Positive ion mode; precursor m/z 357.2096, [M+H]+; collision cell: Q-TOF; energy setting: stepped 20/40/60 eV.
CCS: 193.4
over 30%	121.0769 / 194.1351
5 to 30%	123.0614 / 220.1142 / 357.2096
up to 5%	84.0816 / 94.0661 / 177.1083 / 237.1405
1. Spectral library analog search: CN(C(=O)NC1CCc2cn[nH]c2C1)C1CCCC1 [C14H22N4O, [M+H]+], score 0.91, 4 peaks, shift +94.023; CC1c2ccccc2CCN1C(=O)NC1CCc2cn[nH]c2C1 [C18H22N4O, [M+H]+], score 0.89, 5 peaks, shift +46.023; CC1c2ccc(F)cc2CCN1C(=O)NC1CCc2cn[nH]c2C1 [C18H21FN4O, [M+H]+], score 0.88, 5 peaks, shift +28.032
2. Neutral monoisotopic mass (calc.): 356.2012
3. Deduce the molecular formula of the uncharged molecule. C20H25FN4O
4. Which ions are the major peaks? 237.1405 C13H18FN2O+, 220.1142 C13H15FNO+, 194.1351 C12H17FN+, 123.0614 C8H8F+, 84.0816 C5H10N+
5. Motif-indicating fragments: 84.0816 = tetrahydropyridinium (piperidine type)
6. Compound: 4-(4-fluoro-2-methylphenyl)-N-(4,5,6,7-tetrahydro-1H-indazol-6-yl)piperidine-1-carboxamide
7. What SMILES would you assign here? Cc1cc(F)ccc1C1CCN(C(=O)NC2CCc3cn[nH]c3C2)CC1
